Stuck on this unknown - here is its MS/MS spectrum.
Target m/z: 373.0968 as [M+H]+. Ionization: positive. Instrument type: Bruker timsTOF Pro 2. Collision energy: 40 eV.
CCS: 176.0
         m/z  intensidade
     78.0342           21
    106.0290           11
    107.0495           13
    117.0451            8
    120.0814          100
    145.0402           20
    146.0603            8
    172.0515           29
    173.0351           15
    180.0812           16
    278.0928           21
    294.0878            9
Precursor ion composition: C17H17N4O4S+
Give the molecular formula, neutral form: C17H16N4O4S
Ring/double-bond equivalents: 12
Structure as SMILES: CNS(=O)(=O)c1ccc(CNC(=O)c2cc(-c3ccccn3)no2)cc1
What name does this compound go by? N-{[4-(methylsulfamoyl)phenyl]methyl}-3-(pyridin-2-yl)-1,2-oxazole-5-carboxamide
